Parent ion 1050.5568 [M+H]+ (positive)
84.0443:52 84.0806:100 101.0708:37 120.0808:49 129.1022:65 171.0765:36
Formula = C46H75N13O15
Diagnostic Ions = 120.0808 = phenylalanine immonium
Smiles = CC(=O)NCC(=O)NC(C)C(=O)NC(CCC(N)=O)C(=O)NC(Cc1ccccc1)C(=O)NC(CO)C(=O)NC(CCCCN)C(=O)NC(C(=O)NC(C)C(=O)NC(C)C(=O)NC(CCCCN)C(=O)O)C(C)O
Instrument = Orbitrap ID-X
Collision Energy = NCE 60
